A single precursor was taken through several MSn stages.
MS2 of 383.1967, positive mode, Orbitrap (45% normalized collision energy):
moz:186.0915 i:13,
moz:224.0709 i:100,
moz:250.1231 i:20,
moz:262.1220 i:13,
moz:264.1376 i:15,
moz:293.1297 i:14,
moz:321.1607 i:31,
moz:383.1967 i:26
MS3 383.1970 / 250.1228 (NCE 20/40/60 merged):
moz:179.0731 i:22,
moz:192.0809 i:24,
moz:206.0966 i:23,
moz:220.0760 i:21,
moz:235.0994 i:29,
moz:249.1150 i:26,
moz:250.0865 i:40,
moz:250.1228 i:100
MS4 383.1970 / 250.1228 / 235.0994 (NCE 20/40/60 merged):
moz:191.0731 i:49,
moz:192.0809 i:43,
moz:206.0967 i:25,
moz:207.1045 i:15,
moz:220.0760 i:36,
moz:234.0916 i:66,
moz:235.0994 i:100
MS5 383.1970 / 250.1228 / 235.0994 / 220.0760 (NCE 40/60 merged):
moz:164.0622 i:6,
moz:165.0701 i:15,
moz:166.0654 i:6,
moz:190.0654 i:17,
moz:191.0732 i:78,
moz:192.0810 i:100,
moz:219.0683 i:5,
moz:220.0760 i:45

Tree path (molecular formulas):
C22H27N2O4+, minus C5H11NO3 gives C17H16NO+, minus CH3 gives C16H13NO+, minus CH3 gives C15H10NO+
The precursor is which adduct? [M+H]+
Predicted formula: C22H26N2O4
Superclass/class: Corynanthean-type alkaloids
2D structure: CC=C1CN2CCC34C(=Nc5ccc(OC)cc53)C2CC1C4(CO)C(=O)OC
Structure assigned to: Nerbobscurine
